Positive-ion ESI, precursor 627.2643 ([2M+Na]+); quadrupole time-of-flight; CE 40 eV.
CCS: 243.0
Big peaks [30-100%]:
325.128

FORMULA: C15H18N4O3
FRAGMENTS: 325.128 C15H18N4NaO3+
RDBE: 9
SMILES: O=C(Cc1ccoc1)NC1CCCN(c2ncc[nH]c2=O)C1
